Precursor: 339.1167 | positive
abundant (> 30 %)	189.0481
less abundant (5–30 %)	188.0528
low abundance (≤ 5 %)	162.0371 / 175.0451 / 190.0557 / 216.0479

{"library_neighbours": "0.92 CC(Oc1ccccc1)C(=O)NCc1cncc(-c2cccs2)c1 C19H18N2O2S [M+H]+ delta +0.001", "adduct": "[M+H]+", "neutral_mass": "338.1089", "formula": "C19H18N2O2S", "precursor_ion": "C19H19N2O2S+", "fragments": "216.0479 C12H10NOS+; 189.0481 C10H9N2S+; 175.0451 C10H9NS+", "smiles": "CC(Oc1ccccc1)C(=O)NCc1ccnc(-c2ccsc2)c1", "instrument": "Orbitrap ID-X", "collision_energy": "NCE 60%"}
